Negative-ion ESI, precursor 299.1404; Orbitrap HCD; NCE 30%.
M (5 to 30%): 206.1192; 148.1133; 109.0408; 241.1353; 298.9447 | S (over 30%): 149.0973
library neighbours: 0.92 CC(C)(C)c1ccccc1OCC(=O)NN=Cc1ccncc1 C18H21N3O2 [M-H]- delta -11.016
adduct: [M-H]-
formula: C17H20N2O3
precursor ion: C17H19N2O3-
fragments: 241.1353 C15H17N2O-, 206.1192 C12H16NO2-, 149.0973 C10H13O-, 148.1133 C10H14N-, 109.0408 C5H5N2O-
rdbe: 9
smiles: CCCCc1ccc(OCC(=O)NN=Cc2ccco2)cc1
